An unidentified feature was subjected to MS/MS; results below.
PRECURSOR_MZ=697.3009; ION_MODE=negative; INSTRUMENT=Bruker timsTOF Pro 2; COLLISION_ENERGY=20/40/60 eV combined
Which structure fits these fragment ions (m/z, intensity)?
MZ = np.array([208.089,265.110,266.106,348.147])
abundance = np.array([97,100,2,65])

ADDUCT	[2M-H]-
FORMULA	C19H19N5O2
SMILES	O=C(CNC(=O)NC1CC1)Nc1cccc(-c2nc3ccccc3[nH]2)c1
NAME	N-[3-(1H-1,3-benzodiazol-2-yl)phenyl]-2-[(cyclopropylcarbamoyl)amino]acetamide
